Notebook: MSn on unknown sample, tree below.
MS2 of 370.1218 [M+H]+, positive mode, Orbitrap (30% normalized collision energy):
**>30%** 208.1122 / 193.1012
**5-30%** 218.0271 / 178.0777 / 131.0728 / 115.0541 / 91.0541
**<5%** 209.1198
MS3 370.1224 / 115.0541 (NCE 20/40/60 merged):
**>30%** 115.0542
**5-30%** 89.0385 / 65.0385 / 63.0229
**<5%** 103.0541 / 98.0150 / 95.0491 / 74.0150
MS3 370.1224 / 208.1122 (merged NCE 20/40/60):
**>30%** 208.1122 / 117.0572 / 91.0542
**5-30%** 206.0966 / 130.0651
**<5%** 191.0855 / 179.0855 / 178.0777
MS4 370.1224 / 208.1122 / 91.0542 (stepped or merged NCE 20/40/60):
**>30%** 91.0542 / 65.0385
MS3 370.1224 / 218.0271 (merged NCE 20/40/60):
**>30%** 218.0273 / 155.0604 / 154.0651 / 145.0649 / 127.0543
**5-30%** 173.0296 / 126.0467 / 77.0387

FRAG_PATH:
C19H20N3O3S+, minus C10H13N3O3S gives C9H7+
C19H20N3O3S+, minus C4H6N2O3S gives C15H14N+, minus C8H7N gives C7H7+
1. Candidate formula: C19H19N3O3S
2. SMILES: c1cccc2c1CN(S(=O)(=O)c1c(N)noc1C)CC2c1ccccc1
